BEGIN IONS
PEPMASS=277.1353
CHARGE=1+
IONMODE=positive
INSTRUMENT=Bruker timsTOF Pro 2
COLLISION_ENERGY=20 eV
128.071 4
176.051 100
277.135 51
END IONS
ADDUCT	[M+H]+
NEUTRAL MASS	276.1274
PRECURSOR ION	C15H18FN2O2+
FRAGMENTS	176.051 C10H7FNO+; 128.071 C6H10NO2+
FORMULA	C15H17FN2O2
RDBE	8
GROUPS	amide, benzene ring, indole, aryl fluoride
SMILES	CCOC1CN(C(=O)c2cn(C)c3ccc(F)cc23)C1
